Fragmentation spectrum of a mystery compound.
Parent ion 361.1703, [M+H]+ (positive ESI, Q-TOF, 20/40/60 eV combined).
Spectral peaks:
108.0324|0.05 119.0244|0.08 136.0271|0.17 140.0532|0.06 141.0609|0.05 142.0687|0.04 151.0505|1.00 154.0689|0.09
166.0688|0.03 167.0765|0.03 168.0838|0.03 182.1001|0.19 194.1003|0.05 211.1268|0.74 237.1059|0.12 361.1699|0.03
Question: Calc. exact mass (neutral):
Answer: 360.1620
Question: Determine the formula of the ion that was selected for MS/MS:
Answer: C18H25N4O2S+
Question: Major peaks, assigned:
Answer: 237.1059 C12H17N2OS+; 211.1268 C11H19N2S+; 182.1001 C10H16NS+; 151.0505 C7H7N2O2+; 136.0271 C6H4N2O2+
Question: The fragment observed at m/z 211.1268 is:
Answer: C11H19N2S+
Question: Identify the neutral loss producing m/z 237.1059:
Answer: C6H8N2O
Question: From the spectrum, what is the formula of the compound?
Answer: C18H24N4O2S
Question: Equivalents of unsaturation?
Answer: 9
Question: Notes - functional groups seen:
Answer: methoxy; urea; pyridine; piperidine; thiazole
Question: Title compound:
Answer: N-(6-methoxypyridin-3-yl)-3-[4-(propan-2-yl)-1,3-thiazol-2-yl]piperidine-1-carboxamide
Question: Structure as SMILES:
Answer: COc1ccc(NC(=O)N2CCCC(c3nc(C(C)C)cs3)C2)cn1
